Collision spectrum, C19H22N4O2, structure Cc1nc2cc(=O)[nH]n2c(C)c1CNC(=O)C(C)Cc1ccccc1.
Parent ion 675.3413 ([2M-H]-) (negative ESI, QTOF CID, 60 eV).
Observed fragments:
- MAJOR [>30%]: 162.092 [C10H12NO-] 174.067 [C9H8N3O-]
- MODERATE [5-30%]: 162.067 [C8H8N3O-] 337.167 [C19H21N4O2-]
- MINOR [<5%]: 145.066 [C10H9O-]
